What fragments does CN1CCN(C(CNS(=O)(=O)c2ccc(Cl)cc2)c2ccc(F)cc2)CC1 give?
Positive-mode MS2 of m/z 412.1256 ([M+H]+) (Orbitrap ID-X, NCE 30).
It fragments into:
abundant (over 30%):
101.1072 [C5H13N2+]; 174.9616 [C6H4ClO2S+]; 312.0256 [C14H12ClFNO2S+]
less abundant (5 to 30%):
136.0556 [C8H7FN+]; 137.0634; 412.1252 [C19H24ClFN3O2S+]
low abundance (up to 5%):
99.0915 [C5H11N2+]; 114.0548; 139.0056; 156.0206
